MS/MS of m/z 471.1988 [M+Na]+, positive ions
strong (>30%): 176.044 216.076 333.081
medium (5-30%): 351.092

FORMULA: C24H32O8
CLASS: Organooxygen compounds
NP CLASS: Shikimates and Phenylpropanoids > Lignans > Neolignans
SMILES: C=CCC1=CC2(OC)C(=O)C(OC)(OC)C1C1C(OC)(OC)C(=O)C(OC)=CC12CC=C
NAME: Asatone
MAIN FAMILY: Aristolochiaceae
INSTRUMENT: Orbitrap ID-X
COLLISION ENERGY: NCE 60
